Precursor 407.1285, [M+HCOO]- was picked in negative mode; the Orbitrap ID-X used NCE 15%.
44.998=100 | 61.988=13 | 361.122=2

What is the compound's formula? C18H22N2O4S. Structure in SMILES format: CC(=O)N1CC2(C1)C(C(=O)N1CCc3ccccc3C1)CCS2(=O)=O.
